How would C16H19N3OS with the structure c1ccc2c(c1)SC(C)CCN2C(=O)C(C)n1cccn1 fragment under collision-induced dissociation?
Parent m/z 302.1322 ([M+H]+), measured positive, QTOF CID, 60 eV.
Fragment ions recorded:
68.0501 16 C4H6N+
69.0452 18 C3H5N2+
95.0608 100 C5H7N2+
130.0657 56 C9H8N+
131.0734 39 C9H9N+
136.0220 18 C7H6NS+
149.0300 15 C8H7NS+
CCS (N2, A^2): 164.8
